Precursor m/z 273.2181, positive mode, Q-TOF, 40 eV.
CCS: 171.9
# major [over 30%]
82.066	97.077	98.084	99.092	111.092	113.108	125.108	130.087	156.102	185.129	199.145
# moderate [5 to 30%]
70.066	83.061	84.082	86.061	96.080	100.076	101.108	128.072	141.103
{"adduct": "[M+H]+", "precursor_ion": "C14H29N2O3+", "fragments": "185.129 C9H17N2O2+; 156.102 C8H14NO2+; 130.087 C6H12NO2+; 111.092 C6H11N2+; 99.092 C5H11N2+", "formula": "C14H28N2O3", "rdbe": "2", "groups": "amide; alcohol; tertiary amine; piperazine", "smiles": "C(C)OCC(=O)N1CCN(CC(O)C(C)(C)C)CC1"}
